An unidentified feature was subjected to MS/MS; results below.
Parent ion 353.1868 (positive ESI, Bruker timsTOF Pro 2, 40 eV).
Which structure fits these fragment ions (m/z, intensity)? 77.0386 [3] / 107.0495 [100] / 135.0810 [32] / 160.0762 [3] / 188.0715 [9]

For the [M+H]+ case the neutral comes to 353.1868 - 1.0073 = 352.1795 Da.
We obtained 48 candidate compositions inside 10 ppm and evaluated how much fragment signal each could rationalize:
C14H24N8OS +0.4 ppm, 100%
C18H25FN2O4 -0.9 ppm, 100%
C21H24N2O3 +2.4 ppm, 100%
C16H25ClN6O +4.8 ppm, 100%
C15H25N6O2P +5.3 ppm, 100%
Fragment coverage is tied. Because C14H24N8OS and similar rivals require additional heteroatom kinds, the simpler C21H24N2O3 is chosen (+2.4 ppm; RDBE 11).
Annotated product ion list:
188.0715 C11H10NO2+, loss of C10H15NO
135.0810 C9H11O+, loss of C12H14N2O2
107.0495 C7H7O+, loss of C14H18N2O2; hydroxybenzyl
77.0386 C6H5+, loss of C15H20N2O3; phenyl
Identity: N-[(4-ethoxyphenyl)methyl]-N-methyl-3-(2-oxopyrrolidin-1-yl)benzamide, C21H24N2O3, structure C(=O)(c1cccc(N2CCCC2=O)c1)N(C)Cc1ccc(OCC)cc1.
